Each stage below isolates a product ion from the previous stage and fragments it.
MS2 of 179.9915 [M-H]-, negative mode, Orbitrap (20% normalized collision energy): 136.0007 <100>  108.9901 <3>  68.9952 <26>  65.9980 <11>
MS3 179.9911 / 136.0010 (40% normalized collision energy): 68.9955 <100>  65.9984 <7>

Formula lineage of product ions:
C5HF3NO3-, minus CO2 gives C4HF3NO-
{"formula": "C5H2F3NO3", "smiles": "O=C(O)c1coc(C(F)(F)F)n1"}
